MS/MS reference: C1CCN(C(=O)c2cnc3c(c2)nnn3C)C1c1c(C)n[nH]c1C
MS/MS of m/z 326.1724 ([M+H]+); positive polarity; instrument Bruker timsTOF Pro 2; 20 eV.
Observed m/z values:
70.065 7 C4H8N+
133.040 13 C7H5N2O+
161.046 74 C7H5N4O+
164.119 5 C9H14N3+
229.109 9
230.104 27 C11H12N5O+
257.115 64
298.165 3
326.173 100 C16H20N7O+
